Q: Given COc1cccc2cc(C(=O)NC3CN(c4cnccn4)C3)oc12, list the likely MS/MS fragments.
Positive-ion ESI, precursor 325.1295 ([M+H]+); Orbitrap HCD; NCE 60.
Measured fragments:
+++ [above 30% of base peak]: 134.071 [C7H8N3+], 175.039 [C10H7O3+]
++ [5-30%]: 107.060 [C6H7N2+], 108.055 [C5H6N3+], 97.039 [C4H5N2O+], 119.049 [C8H7O+], 81.044 [C4H5N2+], 133.063 [C7H7N3+]
+ [below 5%]: 80.049, 117.033 [C8H5O+], 135.055, 89.038 [C7H5+]
